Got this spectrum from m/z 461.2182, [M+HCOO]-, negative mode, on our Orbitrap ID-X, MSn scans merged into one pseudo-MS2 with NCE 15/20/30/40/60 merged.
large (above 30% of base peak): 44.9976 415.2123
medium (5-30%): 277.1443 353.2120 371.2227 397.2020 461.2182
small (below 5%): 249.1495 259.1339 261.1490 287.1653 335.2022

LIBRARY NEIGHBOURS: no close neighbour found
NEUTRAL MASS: 416.2199
FORMULA: C24H32O6
CLASS: Lipids and lipid-like molecules > Steroids and steroid derivatives
NP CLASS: Terpenoids / Steroids / Bufadienolides
SMILES: CC12CCC(O)CC1CCC1C2C(=O)C(O)C2(C)C(c3ccc(=O)oc3)CCC12O
REPORTED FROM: Bufo gargarizans, Bufo bufo
